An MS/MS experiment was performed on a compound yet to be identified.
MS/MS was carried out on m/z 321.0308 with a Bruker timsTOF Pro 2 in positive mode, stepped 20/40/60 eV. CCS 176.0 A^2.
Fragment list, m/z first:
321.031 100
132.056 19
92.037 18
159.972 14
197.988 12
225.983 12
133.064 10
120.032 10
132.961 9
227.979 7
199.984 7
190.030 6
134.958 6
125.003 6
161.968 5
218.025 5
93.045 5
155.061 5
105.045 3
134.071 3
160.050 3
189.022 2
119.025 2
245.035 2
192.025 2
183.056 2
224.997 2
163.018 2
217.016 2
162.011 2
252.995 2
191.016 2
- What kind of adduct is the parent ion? [M+H]+
- What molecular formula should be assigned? C14H10Cl2N4O
- Functional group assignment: amide; benzene ring; pyridine; aryl chloride
- Inferred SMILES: Cc1nnc2ccc(C(=O)Nc3ccc(Cl)c(Cl)c3)cn12
